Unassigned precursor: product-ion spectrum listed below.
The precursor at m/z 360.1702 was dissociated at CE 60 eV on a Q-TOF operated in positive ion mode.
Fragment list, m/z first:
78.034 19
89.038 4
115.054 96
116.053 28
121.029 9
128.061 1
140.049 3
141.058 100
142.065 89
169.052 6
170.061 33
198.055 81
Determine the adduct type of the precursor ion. [M+H]+
Neutral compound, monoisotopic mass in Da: 359.1634
Determine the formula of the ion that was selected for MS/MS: C22H22N3O2+
Annotation, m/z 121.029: C7H5O2+
Determine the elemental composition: C22H21N3O2
Key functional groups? amide; primary amine; benzene ring; pyridine; pyrrolidine
Resolved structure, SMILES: c1ccc(C2CN(C(=O)c3ccc(Oc4cccnc4)cc3)CC2N)cc1
